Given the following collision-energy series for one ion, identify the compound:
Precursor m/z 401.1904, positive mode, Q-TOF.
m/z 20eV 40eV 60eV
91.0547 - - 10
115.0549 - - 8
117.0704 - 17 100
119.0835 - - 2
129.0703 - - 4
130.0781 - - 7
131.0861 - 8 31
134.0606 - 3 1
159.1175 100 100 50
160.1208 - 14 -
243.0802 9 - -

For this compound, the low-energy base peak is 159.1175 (C12H15+) and the high-energy base peak is 117.0704 (C9H9+).
ADDUCT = [M+H]+
FRAGMENTS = 159.1175 C12H15+, 131.0861 C10H11+, 117.0704 C9H9+, 91.0547 C7H7+
FORMULA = C22H28N2O3S
SMILES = Cc1ccc(S(=O)(=O)N(C)C)cc1C(=O)NC(C)c1ccc2c(c1)CCCC2
